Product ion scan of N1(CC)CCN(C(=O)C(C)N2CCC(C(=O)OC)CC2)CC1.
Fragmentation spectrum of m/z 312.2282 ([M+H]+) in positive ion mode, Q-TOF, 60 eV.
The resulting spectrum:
strong (>30%): 110.0970 170.1182
medium (5-30%): 95.0498 113.0605 127.0757 138.0921
weak (<5%): 82.0659 108.0817
